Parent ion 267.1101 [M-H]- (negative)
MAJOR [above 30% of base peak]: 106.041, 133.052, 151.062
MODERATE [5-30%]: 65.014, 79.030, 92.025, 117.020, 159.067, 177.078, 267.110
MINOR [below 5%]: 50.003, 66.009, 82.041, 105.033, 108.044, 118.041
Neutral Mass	268.1172
Formula	C11H16N4O4
Fragments	151.062 C6H7N4O-; 133.052 C6H5N4-; 106.041 C5H4N3-
Class	Organoheterocyclic compounds / Imidazodiazepines
Smiles	OCC1OC(n2cnc3c2NC=NCC3O)CC1O
Name	pentostatin
Instrument	Orbitrap ID-X, MSn scans merged into one pseudo-MS2
Collision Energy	merged NCE 20/30/40/60
